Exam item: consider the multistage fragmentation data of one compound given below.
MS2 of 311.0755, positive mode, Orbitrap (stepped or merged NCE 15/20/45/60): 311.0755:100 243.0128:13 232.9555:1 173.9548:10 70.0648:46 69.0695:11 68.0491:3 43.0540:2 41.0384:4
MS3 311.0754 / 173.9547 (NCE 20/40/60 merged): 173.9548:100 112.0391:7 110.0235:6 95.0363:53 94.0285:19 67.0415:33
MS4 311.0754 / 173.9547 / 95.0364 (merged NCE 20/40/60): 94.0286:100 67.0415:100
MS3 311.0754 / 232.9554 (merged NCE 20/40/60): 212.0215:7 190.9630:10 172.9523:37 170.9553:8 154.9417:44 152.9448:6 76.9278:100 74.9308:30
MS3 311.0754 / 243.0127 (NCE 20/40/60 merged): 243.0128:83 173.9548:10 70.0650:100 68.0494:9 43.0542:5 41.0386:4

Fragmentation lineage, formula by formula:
C14H20BrN2O+, minus C9H15N gives C5H5BrNO+, minus Br gives C5H5NO+
C14H20BrN2O+, minus C5H8 gives C9H12BrN2O+
Adduct	[M+H]+
Formula	C14H19BrN2O
Smiles	Brc1cnccc1OC1CCN(C2CCCC2)C1
